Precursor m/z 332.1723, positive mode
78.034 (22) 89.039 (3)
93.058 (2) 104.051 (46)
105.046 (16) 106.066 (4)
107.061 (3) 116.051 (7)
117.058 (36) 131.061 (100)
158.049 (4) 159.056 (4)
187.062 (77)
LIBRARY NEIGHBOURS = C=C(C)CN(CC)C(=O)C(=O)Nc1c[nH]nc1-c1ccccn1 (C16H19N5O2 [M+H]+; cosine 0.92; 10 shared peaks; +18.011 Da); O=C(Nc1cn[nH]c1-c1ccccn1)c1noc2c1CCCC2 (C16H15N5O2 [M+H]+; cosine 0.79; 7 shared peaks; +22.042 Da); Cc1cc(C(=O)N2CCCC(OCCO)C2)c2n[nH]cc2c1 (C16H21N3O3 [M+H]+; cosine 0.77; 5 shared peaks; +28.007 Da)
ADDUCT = [M+H]+
FORMULA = C16H21N5O3
PRECURSOR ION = C16H22N5O3+
FRAGMENTS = 187.062 C9H7N4O+, 106.066 C7H8N+, 78.034 C5H4N+
NAME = N-(2-hydroxy-3,3-dimethylbutyl)-N'-[3-(pyridin-2-yl)-1H-pyrazol-4-yl]ethanediamide
SMILES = CC(C)(C)C(O)CNC(=O)C(=O)Nc1c[nH]nc1-c1ccccn1
INSTRUMENT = Bruker timsTOF Pro 2
COLLISION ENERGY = 60 eV
CCS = 187.9
